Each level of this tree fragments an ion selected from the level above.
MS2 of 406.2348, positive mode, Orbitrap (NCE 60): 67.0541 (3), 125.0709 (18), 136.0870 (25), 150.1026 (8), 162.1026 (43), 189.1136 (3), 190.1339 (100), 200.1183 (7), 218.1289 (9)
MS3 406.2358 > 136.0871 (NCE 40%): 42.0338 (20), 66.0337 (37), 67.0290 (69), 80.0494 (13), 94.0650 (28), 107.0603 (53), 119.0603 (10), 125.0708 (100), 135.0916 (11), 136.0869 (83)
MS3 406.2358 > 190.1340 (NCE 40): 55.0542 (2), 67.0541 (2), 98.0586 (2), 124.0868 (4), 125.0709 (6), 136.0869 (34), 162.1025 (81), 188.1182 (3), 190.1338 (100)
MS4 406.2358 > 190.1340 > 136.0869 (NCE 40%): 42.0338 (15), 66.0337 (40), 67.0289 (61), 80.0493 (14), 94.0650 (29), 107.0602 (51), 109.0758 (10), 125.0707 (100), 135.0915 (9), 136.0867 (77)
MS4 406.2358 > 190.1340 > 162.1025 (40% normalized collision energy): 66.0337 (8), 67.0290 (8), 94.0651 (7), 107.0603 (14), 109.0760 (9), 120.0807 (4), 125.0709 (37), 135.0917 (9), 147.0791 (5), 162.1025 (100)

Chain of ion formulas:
C22H28N7O+ -(C15H18N4O)-> C7H10N3+
C22H28N7O+ -(C11H12N4O)-> C11H16N3+ -(C4H6)-> C7H10N3+
C22H28N7O+ -(C11H12N4O)-> C11H16N3+ -(C2H4)-> C9H12N3+
- The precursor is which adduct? [M+H]+
- What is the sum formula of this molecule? C22H27N7O
- Molecular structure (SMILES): Cc1cc(C)nc(N2CCCC(C(=O)Nc3n[nH]c(CCc4ccccc4)n3)C2)n1
